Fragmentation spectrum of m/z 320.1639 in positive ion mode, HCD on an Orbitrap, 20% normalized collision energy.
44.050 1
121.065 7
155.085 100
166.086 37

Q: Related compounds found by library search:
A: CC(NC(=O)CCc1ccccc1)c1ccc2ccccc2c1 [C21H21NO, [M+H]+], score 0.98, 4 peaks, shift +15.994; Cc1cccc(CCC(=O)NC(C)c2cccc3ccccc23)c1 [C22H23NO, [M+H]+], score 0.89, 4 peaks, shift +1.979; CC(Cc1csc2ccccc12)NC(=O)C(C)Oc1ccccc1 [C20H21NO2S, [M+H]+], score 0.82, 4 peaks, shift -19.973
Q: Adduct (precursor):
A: [M+H]+
Q: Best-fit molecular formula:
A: C21H21NO2
Q: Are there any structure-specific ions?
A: 121.065 = methoxybenzyl
Q: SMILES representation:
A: COc1ccc(CC(=O)NC(C)c2ccc3ccccc3c2)cc1
